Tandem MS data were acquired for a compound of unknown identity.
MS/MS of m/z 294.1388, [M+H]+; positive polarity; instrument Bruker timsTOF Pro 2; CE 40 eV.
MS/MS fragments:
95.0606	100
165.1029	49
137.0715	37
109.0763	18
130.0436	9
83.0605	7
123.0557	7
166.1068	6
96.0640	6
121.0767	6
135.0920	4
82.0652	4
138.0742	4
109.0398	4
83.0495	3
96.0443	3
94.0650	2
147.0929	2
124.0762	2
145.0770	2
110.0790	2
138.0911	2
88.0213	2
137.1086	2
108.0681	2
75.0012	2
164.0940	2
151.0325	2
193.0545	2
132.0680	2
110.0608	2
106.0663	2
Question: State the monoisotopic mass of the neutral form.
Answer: 293.1310
Question: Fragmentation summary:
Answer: 165.1029 C9H13N2O+, 137.0715 C7H9N2O+, 130.0436 C4H8N3S+, 109.0763 C6H9N2+, 95.0606 C5H7N2+
Question: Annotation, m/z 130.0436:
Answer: C4H8N3S+
Question: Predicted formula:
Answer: C13H19N5OS
Question: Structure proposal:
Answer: CCc1nsc(NC2CCCOC2c2cnn(C)c2)n1
